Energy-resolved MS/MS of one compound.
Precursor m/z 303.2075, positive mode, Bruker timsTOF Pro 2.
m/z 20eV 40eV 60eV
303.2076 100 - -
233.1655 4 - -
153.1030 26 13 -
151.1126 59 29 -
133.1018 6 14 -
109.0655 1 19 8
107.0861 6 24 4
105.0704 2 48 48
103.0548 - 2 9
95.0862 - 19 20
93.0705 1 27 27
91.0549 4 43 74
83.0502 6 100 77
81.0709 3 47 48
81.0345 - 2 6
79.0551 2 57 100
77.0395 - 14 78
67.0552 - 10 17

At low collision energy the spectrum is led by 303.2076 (C18H27N2O2+); at high energy, 79.0551 (C6H7+) takes over.
Give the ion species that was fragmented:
[M+H]+
Fragmentation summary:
153.1030 C8H13N2O+; 151.1126 C10H15O+; 133.1018 C10H13+; 109.0655 C7H9O+; 107.0861 C8H11+; 105.0704 C8H9+; 95.0862 C7H11+; 93.0705 C7H9+
Neutral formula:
C18H26N2O2
Proposed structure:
C1CCc2c(CNC3C4CCOC4C34CCCC4)noc2C1
